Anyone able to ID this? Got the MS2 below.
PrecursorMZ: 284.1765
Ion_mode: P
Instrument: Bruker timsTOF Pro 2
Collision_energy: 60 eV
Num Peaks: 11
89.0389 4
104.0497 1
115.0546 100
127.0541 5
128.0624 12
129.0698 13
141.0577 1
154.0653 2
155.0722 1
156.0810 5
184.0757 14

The [M+H]+ assignment implies a neutral mass of 284.1765 - 1.0073 = 283.1692 Da.
Of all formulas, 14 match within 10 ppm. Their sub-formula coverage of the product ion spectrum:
C17H21N3O +2.7 ppm, 100%
C7H22FN9S -3.8 ppm, 72%
C7H19F2N9O +4.1 ppm, 88%
C10H18FN9 +8.1 ppm, 97%
On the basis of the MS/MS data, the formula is C17H21N3O (+2.7 ppm; 9 rings and double bonds).
MS2 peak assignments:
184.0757 C12H10NO+, loss of C5H12N2
156.0810 C11H10N+, loss of C6H12N2O
127.0541 C10H7+, loss of C7H15N3O
Candidate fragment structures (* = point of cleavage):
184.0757 *C(=O)c1ccc(-c2ccccc2)n1C
156.0810 *c1ccc(-c2ccccc2)n1C
Verdict: 1-(1-methyl-5-phenyl-1H-pyrrole-2-carbonyl)piperidin-3-amine, formula C17H21N3O, SMILES Cn1c(C(=O)N2CCCC(N)C2)ccc1-c1ccccc1.
